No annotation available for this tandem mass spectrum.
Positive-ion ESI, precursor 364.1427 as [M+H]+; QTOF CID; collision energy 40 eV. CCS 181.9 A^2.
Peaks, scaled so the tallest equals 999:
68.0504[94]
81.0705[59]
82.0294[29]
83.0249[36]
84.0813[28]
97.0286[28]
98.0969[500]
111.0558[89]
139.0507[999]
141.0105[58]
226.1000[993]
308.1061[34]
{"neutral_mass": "363.1350", "precursor_ion": "C18H23ClN3O3+", "diagnostic_ions": "84.0813 = tetrahydropyridinium (piperidine type)", "formula": "C18H22ClN3O3", "rdbe": "9", "smiles": "c1(OCC2CCCN(C(=O)CCc3nc(C)no3)C2)ccccc1Cl"}
